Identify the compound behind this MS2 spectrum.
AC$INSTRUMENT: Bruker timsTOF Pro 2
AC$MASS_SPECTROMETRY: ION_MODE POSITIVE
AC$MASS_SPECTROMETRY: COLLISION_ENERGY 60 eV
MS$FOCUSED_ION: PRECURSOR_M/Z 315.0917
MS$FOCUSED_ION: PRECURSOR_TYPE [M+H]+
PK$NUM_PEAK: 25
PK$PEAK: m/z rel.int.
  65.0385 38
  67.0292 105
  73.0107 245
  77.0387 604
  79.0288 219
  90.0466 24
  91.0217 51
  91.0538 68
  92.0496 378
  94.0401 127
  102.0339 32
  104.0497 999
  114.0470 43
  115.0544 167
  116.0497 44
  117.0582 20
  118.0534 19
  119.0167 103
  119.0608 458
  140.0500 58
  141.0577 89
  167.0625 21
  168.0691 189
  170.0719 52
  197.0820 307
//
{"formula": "C15H14N4O2S", "name": "2-methyl-3-({3-phenyl-[1,2,4]triazolo[4,3-b]pyridazin-6-yl}sulfanyl)propanoic acid", "smiles": "CC(CSc1ccc2nnc(-c3ccccc3)n2n1)C(=O)O"}
